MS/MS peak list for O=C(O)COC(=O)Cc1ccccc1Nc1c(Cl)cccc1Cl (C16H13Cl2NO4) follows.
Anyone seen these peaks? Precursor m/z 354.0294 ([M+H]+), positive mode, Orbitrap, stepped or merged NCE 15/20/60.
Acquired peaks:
Large, over 30%: 214.0417 [C13H9ClN+]; 215.0492; 250.0179 [C13H10Cl2N+]. Medium, 5 to 30%: 278.0130 [C14H10Cl2NO+]. Small, up to 5%: 180.0803 [C13H10N+]; 354.0280 [C16H14Cl2NO4+].
